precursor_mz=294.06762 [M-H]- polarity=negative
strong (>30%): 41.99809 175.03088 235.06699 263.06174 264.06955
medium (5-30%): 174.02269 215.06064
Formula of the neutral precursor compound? C16H10FN3O2. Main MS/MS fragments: 264.06955 C16H9FN2O-; 263.06174 C16H8FN2O-; 235.06699 C15H8FN2-; 215.06064 C15H7N2-. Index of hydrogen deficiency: 13. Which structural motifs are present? benzene ring; indole; aryl fluoride. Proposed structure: O=Nc1c(-c2c(O)[nH]c3ccc(F)cc23)[nH]c2ccccc12. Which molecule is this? 5'-fluoroindirubinoxime. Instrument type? Orbitrap ID-X. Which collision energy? NCE 60%.
